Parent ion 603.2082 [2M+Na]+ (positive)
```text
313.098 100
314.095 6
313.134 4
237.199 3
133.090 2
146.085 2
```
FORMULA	C15H18N2O2S
GROUPS	amide, thioether, pyridine, furan
SMILES	Cc1ccc2oc(C(=O)N3CCSC(C)(C)C3)cc2n1
INSTRUMENT	Bruker timsTOF Pro 2
COLLISION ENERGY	20/40/60 eV combined
CCS	245.5
